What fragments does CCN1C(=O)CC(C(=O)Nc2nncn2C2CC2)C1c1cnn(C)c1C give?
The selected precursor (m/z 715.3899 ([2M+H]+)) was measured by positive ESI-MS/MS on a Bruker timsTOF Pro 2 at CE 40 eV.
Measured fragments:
125.082(24%) 151.062(91%) 208.145(94%) 234.124(71%) 262.130(12%) 313.140(100%) 358.199(46%)
CCS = 275.7
